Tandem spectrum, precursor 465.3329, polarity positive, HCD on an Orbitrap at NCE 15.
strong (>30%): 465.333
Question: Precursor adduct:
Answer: [M+H]+
Question: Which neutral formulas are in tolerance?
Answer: C26H44N2O5 (+1.3 ppm), C27H40N6O (-1.6 ppm), C25H49ClO5 (-2.6 ppm), C24H49FN2OS2 (-3.0 ppm), C24H41FN6O2 (-4.0 ppm); 24 CHNOPSFCl formulas within 5 ppm
Question: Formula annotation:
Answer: C27H40N6O
